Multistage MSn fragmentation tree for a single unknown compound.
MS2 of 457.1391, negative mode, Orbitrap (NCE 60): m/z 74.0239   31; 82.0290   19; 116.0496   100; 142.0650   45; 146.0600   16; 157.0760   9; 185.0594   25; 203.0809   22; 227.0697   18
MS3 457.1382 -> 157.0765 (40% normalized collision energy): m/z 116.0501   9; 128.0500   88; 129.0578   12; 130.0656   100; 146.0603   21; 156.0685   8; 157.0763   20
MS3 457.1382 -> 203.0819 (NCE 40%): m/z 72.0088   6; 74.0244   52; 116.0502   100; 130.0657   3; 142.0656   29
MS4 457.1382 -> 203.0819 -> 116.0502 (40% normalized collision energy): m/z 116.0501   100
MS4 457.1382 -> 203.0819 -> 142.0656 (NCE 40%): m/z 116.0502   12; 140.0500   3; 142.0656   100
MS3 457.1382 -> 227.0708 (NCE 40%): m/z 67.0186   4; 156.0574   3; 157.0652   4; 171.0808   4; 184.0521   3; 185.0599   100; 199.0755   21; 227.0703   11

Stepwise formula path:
C26H21N2O6- -(C16H12O6)-> C10H9N2-
C26H21N2O6- -(C15H10O4)-> C11H11N2O2- -(C3H5NO2)-> C8H6N-
C26H21N2O6- -(C15H10O4)-> C11H11N2O2- -(CH3NO2)-> C10H8N-
C26H21N2O6- -(C12H10N2O3)-> C14H11O3-
Which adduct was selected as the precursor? [M-H]-
Based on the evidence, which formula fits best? C26H22N2O6
Assign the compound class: Furanocoumarins
Identify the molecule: EiM07-29544
Elucidated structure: Cc1coc2cc3oc(=O)c(CC(=O)NC(Cc4c[nH]c5ccccc45)C(=O)O)c(C)c3cc12
